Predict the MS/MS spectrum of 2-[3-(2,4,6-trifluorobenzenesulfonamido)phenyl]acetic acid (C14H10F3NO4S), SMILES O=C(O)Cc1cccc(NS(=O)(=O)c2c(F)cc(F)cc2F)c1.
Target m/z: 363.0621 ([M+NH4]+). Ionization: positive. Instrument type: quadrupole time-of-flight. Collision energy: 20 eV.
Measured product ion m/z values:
151.063:100 236.072:3 300.031:69 328.025:61 329.034:2 363.060:6
Collision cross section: 173.4
